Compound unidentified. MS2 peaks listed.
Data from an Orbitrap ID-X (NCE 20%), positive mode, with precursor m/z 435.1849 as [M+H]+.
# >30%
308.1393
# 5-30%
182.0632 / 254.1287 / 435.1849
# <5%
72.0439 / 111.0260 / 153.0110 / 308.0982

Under [M+H]+, neutral M equals 435.1849 - 1.0073 = 434.1776 Da.
5 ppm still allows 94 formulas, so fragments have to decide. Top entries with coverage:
C24H26N4O2S -0.1 ppm, 100%
C17H31F4N2O2PS -0.9 ppm, 100%
C14H24F2N10O2S +0.9 ppm, 100%
C11H25F3N10O3S -1.8 ppm, 100%
C19H27ClN8S +1.9 ppm, 98%
Parsimony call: C24H26N4O2S (-0.1 ppm, RDBE 14) beats C14H24F2N10O2S, which covers the fragments equally but needs more heteroatom kinds.
MS2 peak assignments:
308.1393 C18H18N3O2+, loss of C6H9NS
254.1287 C15H16N3O+, loss of C9H11NOS
182.0632 C9H12NOS+, loss of C15H15N3O
111.0260 C6H7S+, loss of C18H20N4O2
72.0439 C3H6NO+, loss of C21H21N3OS
Confirmed: CC(C)c1ccc(-c2cc3c(=O)n(CCC(=O)NCCc4cccs4)ccn3n2)cc1 (C24H26N4O2S).
